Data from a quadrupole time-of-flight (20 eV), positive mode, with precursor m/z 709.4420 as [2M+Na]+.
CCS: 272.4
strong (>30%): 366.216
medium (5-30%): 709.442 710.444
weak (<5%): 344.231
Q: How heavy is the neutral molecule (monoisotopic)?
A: 343.2260
Q: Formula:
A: C20H29N3O2
